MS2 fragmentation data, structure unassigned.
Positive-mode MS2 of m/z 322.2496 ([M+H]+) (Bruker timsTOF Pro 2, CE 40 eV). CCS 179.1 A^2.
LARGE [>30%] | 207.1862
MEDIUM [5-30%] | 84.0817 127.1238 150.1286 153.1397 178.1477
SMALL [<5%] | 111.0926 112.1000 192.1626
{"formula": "C18H31N3O2", "smiles": "CC(C(=O)N1CCOCC1)N1CCN(CC2CC=CCC2)CC1"}
